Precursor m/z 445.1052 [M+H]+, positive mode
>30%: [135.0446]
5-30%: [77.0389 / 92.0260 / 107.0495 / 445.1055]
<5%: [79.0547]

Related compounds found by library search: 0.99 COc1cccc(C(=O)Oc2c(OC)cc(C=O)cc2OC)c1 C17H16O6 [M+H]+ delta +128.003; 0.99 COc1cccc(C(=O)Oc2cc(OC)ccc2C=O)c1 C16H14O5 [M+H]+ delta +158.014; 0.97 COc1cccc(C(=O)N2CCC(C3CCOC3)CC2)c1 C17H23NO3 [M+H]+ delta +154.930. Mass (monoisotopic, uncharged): 444.0967. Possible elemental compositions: C19H19F3N2O5S (+2.8 ppm), C11H24ClF3N6O3S2 (-2.9 ppm), C17H21F4O7P (+4.1 ppm), C14H17F5N6O3S (-5.4 ppm), C16H27Cl2F4O3P (-7.2 ppm); 342 CHNOPSFCl formulas within 10 ppm. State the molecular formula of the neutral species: C19H19F3N2O5S. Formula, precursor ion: C19H20F3N2O5S+. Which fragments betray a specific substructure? 135.0446 = methylenedioxybenzyl or methoxybenzoyl; 77.0389 = phenyl. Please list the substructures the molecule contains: amide, methoxy, sulfonamide, benzene ring, piperazine, trifluoromethyl. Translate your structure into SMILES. COc1cccc(C(=O)N2CCN(S(=O)(=O)c3ccc(OC(F)(F)F)cc3)CC2)c1. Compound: 1-(3-methoxybenzoyl)-4-[4-(trifluoromethoxy)benzenesulfonyl]piperazine. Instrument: Bruker timsTOF Pro 2. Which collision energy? 20/40/60 eV combined. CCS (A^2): 202.3.
